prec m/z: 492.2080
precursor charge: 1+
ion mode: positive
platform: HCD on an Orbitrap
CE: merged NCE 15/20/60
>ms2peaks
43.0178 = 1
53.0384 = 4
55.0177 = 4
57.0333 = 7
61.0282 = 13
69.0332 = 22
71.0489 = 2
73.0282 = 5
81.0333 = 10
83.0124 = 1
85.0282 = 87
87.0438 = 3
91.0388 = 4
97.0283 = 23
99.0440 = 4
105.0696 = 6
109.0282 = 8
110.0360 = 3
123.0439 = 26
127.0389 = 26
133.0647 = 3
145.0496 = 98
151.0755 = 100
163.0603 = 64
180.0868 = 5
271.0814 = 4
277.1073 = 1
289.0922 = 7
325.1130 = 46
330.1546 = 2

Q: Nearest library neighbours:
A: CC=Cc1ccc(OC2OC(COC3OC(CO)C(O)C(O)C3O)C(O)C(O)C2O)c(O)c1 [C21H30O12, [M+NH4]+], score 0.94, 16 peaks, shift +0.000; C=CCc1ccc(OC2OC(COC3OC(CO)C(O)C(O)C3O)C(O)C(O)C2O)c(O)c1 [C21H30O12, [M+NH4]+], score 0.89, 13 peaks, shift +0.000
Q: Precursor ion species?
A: [M+NH4]+
Q: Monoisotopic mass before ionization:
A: 474.1737
Q: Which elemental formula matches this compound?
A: C21H30O12
Q: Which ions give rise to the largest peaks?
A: 151.0755 C9H11O2+; 145.0496 C6H9O4+; 85.0282 C4H5O2+
Q: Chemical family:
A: Organooxygen compounds / Carbohydrates and carbohydrate conjugates
Q: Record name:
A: 3,4-Dihydroxyallylbenzene 3,4-di-O-glucoside
Q: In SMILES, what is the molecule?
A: OC1C(CO)OC(Oc2ccc(CC=C)cc2OC2OC(CO)C(O)C(O)C2O)C(O)C1O
Q: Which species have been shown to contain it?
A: Piper retrofractum, Alpinia officinarum
